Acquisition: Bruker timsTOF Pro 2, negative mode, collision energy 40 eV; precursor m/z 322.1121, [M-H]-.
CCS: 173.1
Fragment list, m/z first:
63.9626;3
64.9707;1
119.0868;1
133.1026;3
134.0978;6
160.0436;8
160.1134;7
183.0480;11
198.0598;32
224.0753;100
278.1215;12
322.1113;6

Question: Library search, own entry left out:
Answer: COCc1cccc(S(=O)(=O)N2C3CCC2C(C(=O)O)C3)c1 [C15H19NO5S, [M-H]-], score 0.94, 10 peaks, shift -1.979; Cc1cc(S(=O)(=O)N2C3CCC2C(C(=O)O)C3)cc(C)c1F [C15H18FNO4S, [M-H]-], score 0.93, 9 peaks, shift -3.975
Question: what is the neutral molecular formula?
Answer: C16H21NO4S
Question: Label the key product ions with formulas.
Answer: 278.1215 C15H20NO2S-; 224.0753 C11H14NO2S-; 198.0598 C9H12NO2S-; 183.0480 C9H11O2S-; 160.0436 C6H10NO2S-
Question: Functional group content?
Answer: carboxylic acid; sulfonamide; benzene ring; pyrrolidine
Question: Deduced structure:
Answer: c1ccc(C(C)C)cc1S(=O)(=O)N1C2CCC1C(C(=O)O)C2
Question: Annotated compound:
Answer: 7-[3-(propan-2-yl)benzenesulfonyl]-7-azabicyclo[2.2.1]heptane-2-carboxylic acid
